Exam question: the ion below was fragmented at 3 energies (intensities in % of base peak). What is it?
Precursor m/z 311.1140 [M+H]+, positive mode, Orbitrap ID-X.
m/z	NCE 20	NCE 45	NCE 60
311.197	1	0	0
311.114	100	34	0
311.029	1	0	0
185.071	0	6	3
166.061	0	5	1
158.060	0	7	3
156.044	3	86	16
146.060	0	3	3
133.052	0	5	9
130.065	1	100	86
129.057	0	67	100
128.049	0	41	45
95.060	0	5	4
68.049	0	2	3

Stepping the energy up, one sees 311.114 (C16H15N4O3+) lose its lead to 129.057 (C9H7N+).
Main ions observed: 156.044 C10H6NO+, 130.065 C9H8N+, 129.057 C9H7N+, 128.049 C9H6N+
What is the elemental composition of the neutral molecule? C16H14N4O3
Putative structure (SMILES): c1cc(C(=O)N2CCN3C(=O)NC(=O)C3C2)c2ccccc2n1
